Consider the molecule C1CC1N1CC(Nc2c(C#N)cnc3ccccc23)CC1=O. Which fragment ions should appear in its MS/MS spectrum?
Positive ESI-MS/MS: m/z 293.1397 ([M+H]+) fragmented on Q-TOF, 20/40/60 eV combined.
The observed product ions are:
above 30% of base peak | 170.0718 [C10H8N3+]	293.1406 [C17H17N4O+]
5-30% | 96.0810 [C6H10N+]	116.0498	124.0760 [C7H10NO+]	155.0602 [C10H7N2+]	196.0509
below 5% | 84.0446 [C4H6NO+]	143.0604 [C9H7N2+]	153.0447 [C10H5N2+]	182.0716 [C11H8N3+]	251.1298 [C15H15N4+]
